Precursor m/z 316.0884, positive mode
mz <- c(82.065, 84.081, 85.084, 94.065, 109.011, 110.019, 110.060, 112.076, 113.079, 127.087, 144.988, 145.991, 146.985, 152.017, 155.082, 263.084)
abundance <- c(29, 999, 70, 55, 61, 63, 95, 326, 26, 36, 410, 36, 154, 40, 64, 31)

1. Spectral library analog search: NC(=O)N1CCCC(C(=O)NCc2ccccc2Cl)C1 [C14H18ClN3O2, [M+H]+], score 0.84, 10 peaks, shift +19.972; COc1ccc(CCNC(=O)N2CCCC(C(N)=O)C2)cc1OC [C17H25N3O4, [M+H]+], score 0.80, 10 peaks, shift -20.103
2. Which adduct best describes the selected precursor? [M+H]+
3. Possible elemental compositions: C13H15ClF5N (-0.6 ppm), C13H18ClN3O2S (+0.9 ppm), C10H16ClF6NO (-4.2 ppm), C10H17Cl2F2N5 (-5.7 ppm); 57 CHNOPSFCl formulas within 10 ppm
4. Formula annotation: C13H18ClN3O2S
5. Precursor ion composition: C13H19ClN3O2S+
6. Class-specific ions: 84.081 = tetrahydropyridinium (piperidine type)
7. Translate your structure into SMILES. NC(=O)N1CCCC(C(=O)NCCc2ccc(Cl)s2)C1
8. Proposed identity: N3-[2-(5-chlorothiophen-2-yl)ethyl]piperidine-1,3-dicarboxamide
9. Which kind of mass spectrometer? Bruker timsTOF Pro 2
10. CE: 40 eV
11. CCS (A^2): 165.9
